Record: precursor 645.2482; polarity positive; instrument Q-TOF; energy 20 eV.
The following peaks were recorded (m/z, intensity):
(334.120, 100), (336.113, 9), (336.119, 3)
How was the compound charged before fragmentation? [2M+Na]+. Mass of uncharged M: 311.1304. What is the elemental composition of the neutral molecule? C14H21N3O3S.
